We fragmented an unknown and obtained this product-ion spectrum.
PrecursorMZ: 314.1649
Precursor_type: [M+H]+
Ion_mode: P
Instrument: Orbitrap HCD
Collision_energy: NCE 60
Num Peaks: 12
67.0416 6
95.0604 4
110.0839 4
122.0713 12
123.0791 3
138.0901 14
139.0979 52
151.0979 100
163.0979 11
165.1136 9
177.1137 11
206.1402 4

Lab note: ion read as [M+H]+, so M = 314.1649 - 1.0073 = 313.1576 Da.
Taking C13H23N5O2S from the 15 candidates at 5 ppm (+1.2 ppm error, RDBE 5).
MS2 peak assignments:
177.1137 C9H13N4+, loss of C4H11NO2S
165.1136 C8H13N4+, loss of C5H11NO2S
163.0979 C8H11N4+, loss of C5H13NO2S
151.0979 C7H11N4+, loss of C6H13NO2S
139.0979 C6H11N4+, loss of C7H13NO2S
138.0901 C6H10N4+, loss of C7H14NO2S
122.0713 C6H8N3+, loss of C7H16N2O2S
Pieces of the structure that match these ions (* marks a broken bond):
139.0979 *N(*)c1cc(N(C)C)cnn1
138.0901 *N(*)c1cc(N(C)C)cnn1
122.0713 *c1cc(N(C)C)cnn1
All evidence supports C13H23N5O2S with the connectivity CCCS(=O)(=O)N1CCN(c2cc(N(C)C)cnn2)CC1.
